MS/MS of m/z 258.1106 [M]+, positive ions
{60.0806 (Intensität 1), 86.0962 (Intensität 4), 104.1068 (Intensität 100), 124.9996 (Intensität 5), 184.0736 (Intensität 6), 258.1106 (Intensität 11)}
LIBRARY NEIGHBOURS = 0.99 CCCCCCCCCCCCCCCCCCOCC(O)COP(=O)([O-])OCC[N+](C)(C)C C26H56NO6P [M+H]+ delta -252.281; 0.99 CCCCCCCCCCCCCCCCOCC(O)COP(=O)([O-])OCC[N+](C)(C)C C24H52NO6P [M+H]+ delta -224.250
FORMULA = C8H21NO6P+
CLASS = Glycerophospholipids / Glycerophosphocholines
SMILES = C[N+](C)(C)CCOP(=O)(O)OCC(O)CO
NAME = Choline Alfoscerate
REPORTED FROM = Homo sapiens, Caenorhabditis elegans
INSTRUMENT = Orbitrap ID-X
COLLISION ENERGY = NCE 20%
